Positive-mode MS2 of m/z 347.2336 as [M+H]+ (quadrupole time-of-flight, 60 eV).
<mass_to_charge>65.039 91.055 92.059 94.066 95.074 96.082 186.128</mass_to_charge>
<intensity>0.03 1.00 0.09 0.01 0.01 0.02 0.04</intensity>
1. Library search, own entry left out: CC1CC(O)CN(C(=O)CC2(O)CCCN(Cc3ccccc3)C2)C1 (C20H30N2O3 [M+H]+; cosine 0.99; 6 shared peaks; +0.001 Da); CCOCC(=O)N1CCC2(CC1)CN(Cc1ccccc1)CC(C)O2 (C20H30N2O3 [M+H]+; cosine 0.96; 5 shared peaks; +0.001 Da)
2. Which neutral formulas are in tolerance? C20H30N2O3 (+2.0 ppm), C18H35O4P (-2.8 ppm), C19H35ClO3 (-3.3 ppm), C17H34N2O3S (-7.8 ppm); 20 CHNOPSFCl formulas within 10 ppm
3. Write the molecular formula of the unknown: C20H30N2O3
4. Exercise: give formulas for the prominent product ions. 186.128 C13H16N+; 91.055 C7H7+; 65.039 C5H5+
5. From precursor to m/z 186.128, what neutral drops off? C7H15NO3
6. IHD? 7
7. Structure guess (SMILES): CC(NC(=O)CC1(O)CCCN(Cc2ccccc2)C1)C1CCOC1
